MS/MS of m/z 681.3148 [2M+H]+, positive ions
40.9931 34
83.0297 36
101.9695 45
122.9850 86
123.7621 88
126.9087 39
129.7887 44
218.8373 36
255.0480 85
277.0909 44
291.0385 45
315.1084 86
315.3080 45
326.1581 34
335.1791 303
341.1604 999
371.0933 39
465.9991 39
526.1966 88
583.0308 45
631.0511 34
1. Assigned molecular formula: C18H20N4O3
2. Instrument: Bruker timsTOF Pro 2
3. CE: stepped 20/40/60 eV
4. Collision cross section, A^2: 269.0
